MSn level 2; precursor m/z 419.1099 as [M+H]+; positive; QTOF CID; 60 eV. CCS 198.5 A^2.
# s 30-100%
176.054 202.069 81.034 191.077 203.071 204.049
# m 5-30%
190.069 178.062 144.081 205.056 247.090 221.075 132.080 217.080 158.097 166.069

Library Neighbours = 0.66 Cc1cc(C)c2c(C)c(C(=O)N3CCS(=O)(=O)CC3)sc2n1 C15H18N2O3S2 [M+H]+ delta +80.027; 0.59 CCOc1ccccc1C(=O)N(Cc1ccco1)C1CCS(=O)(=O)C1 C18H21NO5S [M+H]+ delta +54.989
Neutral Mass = 418.1021
Formula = C20H22N2O4S2
Rdbe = 11
Smiles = Cc1cc(C)c2c(C)c(C(=O)N(Cc3ccco3)C3CCS(=O)(=O)C3)sc2n1
